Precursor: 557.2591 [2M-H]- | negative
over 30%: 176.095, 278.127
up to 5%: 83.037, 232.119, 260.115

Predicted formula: C12H17N5O3. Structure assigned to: 2-hydroxy-2-methyl-3-({5-propyl-[1,2,4]triazolo[1,5-a]pyrimidin-7-yl}amino)propanoic acid. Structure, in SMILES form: CCCc1cc(NCC(C)(O)C(=O)O)n2ncnc2n1. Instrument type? Bruker timsTOF Pro 2. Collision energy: stepped 20/40/60 eV. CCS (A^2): 230.4.
